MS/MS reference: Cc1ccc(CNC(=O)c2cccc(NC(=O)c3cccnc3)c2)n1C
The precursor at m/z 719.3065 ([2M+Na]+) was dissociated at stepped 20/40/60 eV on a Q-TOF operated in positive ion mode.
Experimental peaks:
msms <- data.frame(mz_array = c(108.080, 205.109, 264.074, 371.148),
  intensity_array = c(7, 5, 38, 100))
